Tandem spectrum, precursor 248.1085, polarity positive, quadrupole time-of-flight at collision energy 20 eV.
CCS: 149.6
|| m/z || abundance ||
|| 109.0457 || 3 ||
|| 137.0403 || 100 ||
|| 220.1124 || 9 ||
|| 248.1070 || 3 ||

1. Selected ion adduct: [M+H-NH3]+
2. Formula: C14H17FN2O2
3. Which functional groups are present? amide; benzene ring; piperidine; aryl fluoride
4. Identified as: 1-(2-fluoro-5-methylbenzoyl)piperidine-3-carboxamide
5. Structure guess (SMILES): Cc1ccc(F)c(C(=O)N2CCCC(C(N)=O)C2)c1
